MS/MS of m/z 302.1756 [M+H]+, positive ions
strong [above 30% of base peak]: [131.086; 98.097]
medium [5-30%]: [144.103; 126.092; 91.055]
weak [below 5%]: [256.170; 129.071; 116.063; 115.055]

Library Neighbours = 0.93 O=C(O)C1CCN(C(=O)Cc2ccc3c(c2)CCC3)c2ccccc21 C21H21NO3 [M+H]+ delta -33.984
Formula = C18H23NO3
Fragments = 144.103 C7H14NO2+, 131.086 C10H11+, 126.092 C7H12NO+, 98.097 C6H12N+, 91.055 C7H7+
Diagnostic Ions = 91.055 = benzyl/tropylium
Groups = carboxylic acid, amide, benzene ring, piperidine
Smiles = CC1(C(=O)O)CCCN(C(=O)Cc2ccc3c(c2)CCC3)C1
Instrument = Bruker timsTOF Pro 2
Collision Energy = 40 eV
Ccs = 173.5
